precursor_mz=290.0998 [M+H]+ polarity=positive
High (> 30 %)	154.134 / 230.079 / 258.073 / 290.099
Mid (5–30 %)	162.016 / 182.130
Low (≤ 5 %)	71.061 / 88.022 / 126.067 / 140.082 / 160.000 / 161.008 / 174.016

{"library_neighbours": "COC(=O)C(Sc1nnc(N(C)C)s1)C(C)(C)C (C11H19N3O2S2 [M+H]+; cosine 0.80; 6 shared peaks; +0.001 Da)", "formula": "C11H19N3O2S2", "fragments": "258.073 C10H16N3OS2+; 230.079 C9H16N3S2+; 162.016 C4H8N3S2+", "smiles": "COC(=O)C(CC(C)C)Sc1nnc(N(C)C)s1", "instrument": "Bruker timsTOF Pro 2", "collision_energy": "20 eV", "ccs": "163.4"}
